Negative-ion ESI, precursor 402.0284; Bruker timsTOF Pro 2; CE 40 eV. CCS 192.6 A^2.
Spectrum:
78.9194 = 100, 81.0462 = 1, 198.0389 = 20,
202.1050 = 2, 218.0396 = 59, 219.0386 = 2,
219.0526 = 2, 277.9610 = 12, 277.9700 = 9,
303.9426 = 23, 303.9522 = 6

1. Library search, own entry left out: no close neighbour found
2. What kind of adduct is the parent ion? [M-H]-
3. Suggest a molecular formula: C18H18BrN3OS
4. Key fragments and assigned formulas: 303.9426 C13H7BrNOS-, 218.0396 C10H8N3OS-, 78.9194 Br-
5. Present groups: amide, nitrile, thioether, benzene ring, pyridine, aryl bromide
6. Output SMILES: CC(C)(C#N)CNC(=O)c1cccnc1SCc1ccc(Br)cc1
7. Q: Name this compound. 2-{[(4-bromophenyl)methyl]sulfanyl}-N-(2-cyano-2,2-dimethylethyl)pyridine-3-carboxamide
